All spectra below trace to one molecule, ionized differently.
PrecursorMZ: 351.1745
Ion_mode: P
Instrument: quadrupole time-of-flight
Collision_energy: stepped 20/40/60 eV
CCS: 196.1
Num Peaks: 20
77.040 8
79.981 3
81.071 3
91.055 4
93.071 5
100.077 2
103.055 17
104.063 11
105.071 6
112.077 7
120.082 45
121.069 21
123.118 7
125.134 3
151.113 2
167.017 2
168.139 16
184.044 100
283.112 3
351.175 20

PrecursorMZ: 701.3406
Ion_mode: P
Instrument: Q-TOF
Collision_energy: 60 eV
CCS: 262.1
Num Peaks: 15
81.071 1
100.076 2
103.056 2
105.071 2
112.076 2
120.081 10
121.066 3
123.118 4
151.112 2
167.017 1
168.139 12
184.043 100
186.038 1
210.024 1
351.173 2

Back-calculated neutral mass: 350.1672 from 351.1745 as [M+H]+, 350.1667 from 701.3406 as [2M+H]+.
FORMULA: C18H26N2O3S
FRAGMENTS: from the [M+H]+ precursor, 184.044 C8H10NO2S+; 168.139 C10H18NO+; 120.082 C8H10N+; 104.063 C8H8+; 103.055 C8H7+
SMILES: CC(C)=CC1C(C(=O)NC(C)c2ccc(S(N)(=O)=O)cc2)C1(C)C
